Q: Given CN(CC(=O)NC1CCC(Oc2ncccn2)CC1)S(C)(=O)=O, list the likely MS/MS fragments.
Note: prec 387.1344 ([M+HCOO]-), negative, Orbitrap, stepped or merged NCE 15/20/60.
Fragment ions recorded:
large (30-100%): 44.9977,95.0245 [C4H3N2O-],341.1286 [C14H21N4O4S-]
medium (5-30%): 78.9853 [CH3O2S-]
small (0-5%): 63.9618 [O2S-]
